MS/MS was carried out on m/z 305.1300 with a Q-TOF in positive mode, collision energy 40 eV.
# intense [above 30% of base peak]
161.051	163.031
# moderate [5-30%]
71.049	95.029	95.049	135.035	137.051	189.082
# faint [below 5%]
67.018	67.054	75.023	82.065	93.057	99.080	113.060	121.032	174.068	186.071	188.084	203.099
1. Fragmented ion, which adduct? [M+H]+
2. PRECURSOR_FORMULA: C16H18FN2O3+
3. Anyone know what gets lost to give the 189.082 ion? C5H8O3
4. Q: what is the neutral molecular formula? C16H17FN2O3
5. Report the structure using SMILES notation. CCOC(=O)C1(Cc2nc(-c3cccc(F)c3)no2)CCC1
